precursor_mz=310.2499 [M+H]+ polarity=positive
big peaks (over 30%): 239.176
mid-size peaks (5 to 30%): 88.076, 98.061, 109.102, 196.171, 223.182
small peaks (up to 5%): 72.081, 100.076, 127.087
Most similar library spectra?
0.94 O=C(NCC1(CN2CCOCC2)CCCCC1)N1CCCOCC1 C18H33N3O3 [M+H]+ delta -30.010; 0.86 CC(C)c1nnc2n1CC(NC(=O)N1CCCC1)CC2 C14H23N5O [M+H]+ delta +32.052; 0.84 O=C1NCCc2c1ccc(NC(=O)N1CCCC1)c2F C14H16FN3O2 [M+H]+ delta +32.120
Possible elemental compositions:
C14H32FN3O3 (-0.5 ppm), C10H31N9S (+1.0 ppm), C17H31N3O2 (+3.2 ppm), C12H32ClN7 (+6.0 ppm), C22H31N (-9.8 ppm); 7 CHNOPSFCl formulas within 10 ppm
State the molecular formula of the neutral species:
C17H31N3O2
Label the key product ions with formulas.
239.176 C13H23N2O2+, 98.061 C5H8NO+, 88.076 C4H10NO+
What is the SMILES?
CN(C(=O)NCC1(CN2CCOCC2)CCCCC1)C1CC1
Which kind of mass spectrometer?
Bruker timsTOF Pro 2
Which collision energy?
40 eV
CCS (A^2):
173.1
